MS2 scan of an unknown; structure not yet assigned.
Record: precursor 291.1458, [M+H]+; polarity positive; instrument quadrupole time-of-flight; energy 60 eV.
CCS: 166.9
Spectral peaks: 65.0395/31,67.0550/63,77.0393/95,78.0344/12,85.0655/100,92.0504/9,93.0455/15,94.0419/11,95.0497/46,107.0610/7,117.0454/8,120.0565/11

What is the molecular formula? C14H18N4O3
How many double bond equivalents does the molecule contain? 8
What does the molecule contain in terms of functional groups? methoxy
SMILES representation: CCOc1cnc(-c2noc(C3(CCOC)CC3)n2)cn1
